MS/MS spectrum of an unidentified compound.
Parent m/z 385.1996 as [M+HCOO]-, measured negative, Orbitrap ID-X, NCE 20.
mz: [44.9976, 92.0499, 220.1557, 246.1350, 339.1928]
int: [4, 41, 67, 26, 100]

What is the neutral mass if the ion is [M+HCOO]-? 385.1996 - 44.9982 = 340.2014 Da.
formula_candidates=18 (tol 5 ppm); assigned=C18H24N6O; error=+0.7 ppm; rdbe=10
Candidate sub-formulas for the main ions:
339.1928 C18H23N6O-, loss of formic acid from the adduct (CH2O2)
246.1350 C12H16N5O-, loss of C7H9NO2
220.1557 C11H18N5-, loss of C8H7NO3
92.0499 C6H6N-, loss of C13H19N5O3
Cleaved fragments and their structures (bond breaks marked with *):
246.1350 *C(=O)Nc1c(C)nc(N2CCN(C)CC2)nc1C
220.1557 *Nc1c(C)nc(N2CCN(C)CC2)nc1C
92.0499 *Nc1ccccc1
The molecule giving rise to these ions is Cc1nc(N2CCN(C)CC2)nc(C)c1NC(=O)Nc1ccccc1 (C18H24N6O).
